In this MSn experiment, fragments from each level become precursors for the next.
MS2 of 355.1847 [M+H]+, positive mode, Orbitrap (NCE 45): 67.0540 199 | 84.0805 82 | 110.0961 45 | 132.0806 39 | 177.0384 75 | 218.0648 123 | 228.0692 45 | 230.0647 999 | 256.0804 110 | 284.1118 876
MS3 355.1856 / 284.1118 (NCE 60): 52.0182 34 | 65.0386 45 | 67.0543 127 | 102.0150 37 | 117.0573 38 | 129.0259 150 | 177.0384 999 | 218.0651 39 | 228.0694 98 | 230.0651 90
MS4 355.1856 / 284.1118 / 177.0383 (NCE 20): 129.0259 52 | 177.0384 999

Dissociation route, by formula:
C16H22F3N6+, minus C4H9N gives C12H13F3N5+
Q: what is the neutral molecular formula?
C16H21F3N6
Tentative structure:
Cc1cc(N2CCCC(N3CCCC3)C2)n2nc(C(F)(F)F)nc2n1
